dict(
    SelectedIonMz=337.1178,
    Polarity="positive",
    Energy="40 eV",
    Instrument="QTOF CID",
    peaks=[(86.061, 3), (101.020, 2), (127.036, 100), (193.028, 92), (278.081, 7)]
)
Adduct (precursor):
[M+H]+
Molecular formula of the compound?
C14H16F4N2O3
SMILES:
CNC(=O)C1CN(Cc2c(F)cccc2OC(F)(F)F)CCO1
Name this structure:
4-{[2-fluoro-6-(trifluoromethoxy)phenyl]methyl}-N-methylmorpholine-2-carboxamide
